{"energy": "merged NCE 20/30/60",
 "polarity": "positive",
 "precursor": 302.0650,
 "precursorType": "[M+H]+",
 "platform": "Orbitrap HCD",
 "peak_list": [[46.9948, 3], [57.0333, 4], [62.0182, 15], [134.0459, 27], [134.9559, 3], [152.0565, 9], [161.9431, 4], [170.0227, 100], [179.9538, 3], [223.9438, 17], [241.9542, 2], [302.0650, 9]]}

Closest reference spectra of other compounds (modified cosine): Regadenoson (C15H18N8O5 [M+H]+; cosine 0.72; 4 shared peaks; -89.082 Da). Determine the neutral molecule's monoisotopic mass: 301.0578. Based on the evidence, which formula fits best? C10H12ClN5O4. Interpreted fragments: 170.0227 C5H5ClN5+, 134.0459 C5H4N5+, 57.0333 C3H5O+. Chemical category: Purine nucleosides. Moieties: alcohol, imidazole, pyrimidine, aryl chloride. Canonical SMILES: C1(n2cnc3c(N)nc(Cl)nc32)OC(CO)C(O)C1O. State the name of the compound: 2-Chloroadenosine.
